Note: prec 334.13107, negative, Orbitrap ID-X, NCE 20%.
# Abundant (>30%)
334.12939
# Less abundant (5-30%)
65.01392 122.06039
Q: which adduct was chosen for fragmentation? [M-H]-. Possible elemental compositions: C18H17N5O2 (+0.4 ppm), C9H23ClFN5O5 (+3.5 ppm), C13H17F4N5O (+4.2 ppm); 24 CHNOPSFCl formulas within 5 ppm. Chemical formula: C18H17N5O2. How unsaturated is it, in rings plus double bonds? 13. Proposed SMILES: Cc1ccc(O)cc1Nc1ccnc(Nc2cccc(C(N)=O)c2)n1. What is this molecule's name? Lck inhibitor 2.
